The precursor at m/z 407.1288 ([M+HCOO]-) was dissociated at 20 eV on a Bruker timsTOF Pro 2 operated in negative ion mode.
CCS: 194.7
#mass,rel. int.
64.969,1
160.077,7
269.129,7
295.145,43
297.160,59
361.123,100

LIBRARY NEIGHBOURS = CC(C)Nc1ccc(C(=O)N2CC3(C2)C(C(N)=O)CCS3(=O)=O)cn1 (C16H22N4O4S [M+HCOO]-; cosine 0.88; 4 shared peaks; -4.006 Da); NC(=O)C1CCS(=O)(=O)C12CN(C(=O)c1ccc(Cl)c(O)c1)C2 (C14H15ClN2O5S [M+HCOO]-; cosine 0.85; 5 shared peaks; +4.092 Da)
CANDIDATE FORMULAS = C18H22N2O4S (+1.6 ppm), C14H26F3O3PS (+3.8 ppm), C11H16F6N6O (+4.5 ppm), C14H22N2O9 (-5.3 ppm); 104 CHNOPSFCl formulas within 10 ppm
FORMULA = C18H22N2O4S
SMILES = CNC(=O)C1CCS(=O)(=O)C12CN(C(=O)C1Cc3ccccc3C1)C2
